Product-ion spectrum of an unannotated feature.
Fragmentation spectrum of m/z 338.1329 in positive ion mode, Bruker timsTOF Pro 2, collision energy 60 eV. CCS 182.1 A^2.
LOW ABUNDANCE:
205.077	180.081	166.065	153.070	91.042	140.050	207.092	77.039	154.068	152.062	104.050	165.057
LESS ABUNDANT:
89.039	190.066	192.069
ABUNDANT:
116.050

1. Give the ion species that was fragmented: [M+H]+
2. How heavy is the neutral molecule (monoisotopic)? 337.1249
3. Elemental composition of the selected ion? C19H20N3OS+
4. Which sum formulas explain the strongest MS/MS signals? 190.066 C14H8N+; 116.050 C8H6N+; 89.039 C7H5+
5. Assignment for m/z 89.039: C7H5+
6. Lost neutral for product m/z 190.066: C5H12N2OS
7. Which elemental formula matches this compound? C19H19N3OS
8. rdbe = 12
9. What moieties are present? amide; aniline nitrogen; nitrile; thioether; benzene ring
10. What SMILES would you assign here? N#Cc1ccc(CNc2cccc(C(=O)N3CCSCC3)c2)cc1
